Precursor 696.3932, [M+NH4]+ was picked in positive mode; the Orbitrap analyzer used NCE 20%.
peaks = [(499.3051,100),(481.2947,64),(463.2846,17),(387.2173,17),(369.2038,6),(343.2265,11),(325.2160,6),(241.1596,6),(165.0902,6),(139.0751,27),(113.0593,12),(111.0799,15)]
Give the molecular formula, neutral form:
C36H54O12
What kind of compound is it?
Steroidal glycosides
Assigned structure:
CC(C)(O)C=CC(=O)C(C)(O)C1C(O)CC2(C)C3CC=C4C(CC(OC5OC(CO)C(O)C(O)C5O)C(=O)C4(C)C)C3(C)C(=O)CC12C
Known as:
arvenin III
Which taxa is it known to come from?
Picrorhiza kurrooa, Bryonia cretica
